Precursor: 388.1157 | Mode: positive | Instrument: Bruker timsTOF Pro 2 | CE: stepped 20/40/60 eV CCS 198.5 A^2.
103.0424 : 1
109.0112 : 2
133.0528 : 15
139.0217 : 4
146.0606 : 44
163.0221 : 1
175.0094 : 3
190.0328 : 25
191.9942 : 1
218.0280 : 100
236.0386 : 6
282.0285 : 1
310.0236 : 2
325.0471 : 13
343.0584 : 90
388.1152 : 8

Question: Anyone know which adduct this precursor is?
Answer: [M+H]+
Question: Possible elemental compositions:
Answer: C17H15F2N7S (+1.7 ppm), C19H21N3O2S2 (+2.3 ppm), C16H17ClF3N5O (+2.7 ppm), C19H16ClF2N5 (+5.7 ppm), C12H22FN3O8S (-7.1 ppm); 135 CHNOPSFCl formulas within 10 ppm
Question: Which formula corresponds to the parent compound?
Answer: C19H21N3O2S2
Question: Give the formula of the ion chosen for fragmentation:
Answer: C19H22N3O2S2+
Question: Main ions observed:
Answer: 343.0584 C17H15N2O2S2+, 325.0471 C17H13N2OS2+, 218.0280 C11H8NO2S+, 190.0328 C10H8NOS+, 175.0094 C9H5NOS+, 139.0217 C7H7OS+
Question: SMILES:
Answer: COc1ccc(-c2nc(C(=O)NCC(c3ccsc3)N(C)C)cs2)cc1
Question: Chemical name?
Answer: N-[2-(dimethylamino)-2-(thiophen-3-yl)ethyl]-2-(4-methoxyphenyl)-1,3-thiazole-4-carboxamide
